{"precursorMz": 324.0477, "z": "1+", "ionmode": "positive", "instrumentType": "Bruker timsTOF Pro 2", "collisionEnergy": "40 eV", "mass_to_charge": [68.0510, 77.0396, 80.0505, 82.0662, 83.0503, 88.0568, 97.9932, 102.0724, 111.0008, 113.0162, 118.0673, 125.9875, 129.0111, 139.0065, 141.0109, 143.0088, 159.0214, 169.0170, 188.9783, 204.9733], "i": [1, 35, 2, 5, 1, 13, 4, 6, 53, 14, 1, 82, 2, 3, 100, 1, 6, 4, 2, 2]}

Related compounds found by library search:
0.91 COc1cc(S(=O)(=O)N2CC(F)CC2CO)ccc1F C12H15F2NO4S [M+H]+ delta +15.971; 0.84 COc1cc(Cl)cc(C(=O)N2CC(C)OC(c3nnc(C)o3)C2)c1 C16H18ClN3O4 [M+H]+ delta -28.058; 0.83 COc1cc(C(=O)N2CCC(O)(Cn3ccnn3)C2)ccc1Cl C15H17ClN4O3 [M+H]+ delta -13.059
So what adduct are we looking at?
[M+H]+
What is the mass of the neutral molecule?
323.0394
Formula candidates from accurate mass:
C12H13Cl2F2N3O (+0.2 ppm), C12H15ClFNO4S (+3.1 ppm), C18H7F2NO3 (+3.2 ppm); 85 CHNOPSFCl formulas within 10 ppm
Identify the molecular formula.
C12H15ClFNO4S
Annotate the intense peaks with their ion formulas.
102.0724 C5H9FN+; 88.0568 C4H7FN+; 82.0662 C5H8N+
What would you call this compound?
[(2S,4S)-1-(2-chloro-5-methoxybenzenesulfonyl)-4-fluoropyrrolidin-2-yl]methanol
Structure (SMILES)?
COc1ccc(Cl)c(S(=O)(=O)N2CC(F)CC2CO)c1
